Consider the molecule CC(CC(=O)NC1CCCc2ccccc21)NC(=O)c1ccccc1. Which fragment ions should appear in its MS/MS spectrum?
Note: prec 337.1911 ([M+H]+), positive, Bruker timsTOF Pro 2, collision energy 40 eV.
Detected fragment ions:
69.034 = 0.02
77.038 = 0.03
91.054 = 0.14
105.034 = 0.46
116.063 = 0.03
122.061 = 0.08
129.070 = 0.03
131.086 = 1.00
148.076 = 0.11
190.087 = 0.04
